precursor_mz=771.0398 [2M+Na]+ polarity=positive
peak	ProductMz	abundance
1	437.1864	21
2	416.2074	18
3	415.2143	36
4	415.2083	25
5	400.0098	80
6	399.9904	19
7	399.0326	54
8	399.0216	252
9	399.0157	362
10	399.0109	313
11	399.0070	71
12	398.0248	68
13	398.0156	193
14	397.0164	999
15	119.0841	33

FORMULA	C17H15BrN2O3
SMILES	COC(=O)c1ccc(C(=O)NC2(c3ccc(Br)cc3)CC2)nc1
NAME	methyl 6-{[1-(4-bromophenyl)cyclopropyl]carbamoyl}pyridine-3-carboxylate
INSTRUMENT	Bruker timsTOF Pro 2
COLLISION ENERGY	20 eV
CCS	262.1
